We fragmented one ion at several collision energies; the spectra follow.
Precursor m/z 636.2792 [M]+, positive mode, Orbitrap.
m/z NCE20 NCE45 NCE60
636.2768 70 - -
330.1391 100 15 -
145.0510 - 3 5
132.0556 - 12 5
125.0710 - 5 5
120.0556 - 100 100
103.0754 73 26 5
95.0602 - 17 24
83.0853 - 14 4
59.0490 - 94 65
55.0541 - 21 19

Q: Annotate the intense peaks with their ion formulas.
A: 132.0556 C7H6N3+; 120.0556 C6H6N3+; 103.0754 C5H11O2+; 95.0602 C5H7N2+; 83.0853 C6H11+; 59.0490 C3H7O+; 55.0541 C4H7+
Q: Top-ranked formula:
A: C30H43ClN5O8+
Q: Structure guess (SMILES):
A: COCCOCCOCCOCCOC(=O)OC[n+]1ccc(NC(=NCCCCCCOc2ccc(Cl)cc2)NC#N)cc1
Q: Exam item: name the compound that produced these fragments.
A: Teglarinad
